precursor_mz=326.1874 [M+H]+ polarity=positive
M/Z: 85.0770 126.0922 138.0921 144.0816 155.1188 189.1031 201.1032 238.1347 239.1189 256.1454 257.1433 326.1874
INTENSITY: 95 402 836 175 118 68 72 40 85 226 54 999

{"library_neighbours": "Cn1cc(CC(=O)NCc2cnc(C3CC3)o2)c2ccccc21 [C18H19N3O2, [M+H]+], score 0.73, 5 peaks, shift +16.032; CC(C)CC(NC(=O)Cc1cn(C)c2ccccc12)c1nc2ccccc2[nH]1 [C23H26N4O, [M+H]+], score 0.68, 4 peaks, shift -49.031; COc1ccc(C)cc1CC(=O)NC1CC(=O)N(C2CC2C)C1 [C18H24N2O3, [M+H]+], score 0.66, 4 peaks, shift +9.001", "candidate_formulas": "C17H28NO3P (-1.7 ppm), C18H28ClNO2 (-2.3 ppm), C19H23N3O2 (+3.4 ppm), C14H23F4N3O (+7.4 ppm); 26 CHNOPSFCl formulas within 10 ppm", "formula": "C19H23N3O2", "fragments": "256.1454 C15H18N3O+, 201.1032 C12H13N2O+, 189.1031 C11H13N2O+, 155.1188 C8H15N2O+, 144.0816 C10H10N+, 138.0921 C8H12NO+, 126.0922 C7H12NO+, 85.0770 C4H9N2+", "groups": "amide, benzene ring, indole", "smiles": "CCCc1nc(C)c(CNC(=O)Cc2c[nH]c3c(C)cccc23)o1", "instrument": "Bruker timsTOF Pro 2", "collision_energy": "20 eV", "ccs": "174.5"}
